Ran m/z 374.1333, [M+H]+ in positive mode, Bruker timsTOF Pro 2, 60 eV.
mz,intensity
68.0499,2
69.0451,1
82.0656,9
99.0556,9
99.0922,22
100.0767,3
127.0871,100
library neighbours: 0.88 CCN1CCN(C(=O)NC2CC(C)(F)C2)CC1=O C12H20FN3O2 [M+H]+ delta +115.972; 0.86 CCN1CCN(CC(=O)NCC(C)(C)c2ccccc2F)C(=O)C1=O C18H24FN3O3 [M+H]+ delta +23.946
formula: C16H18F3N3O4
precursor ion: C16H19F3N3O4+
rdbe: 8
smiles: CCN1CCN(CC(=O)Nc2cccc(OCC(F)(F)F)c2)C(=O)C1=O
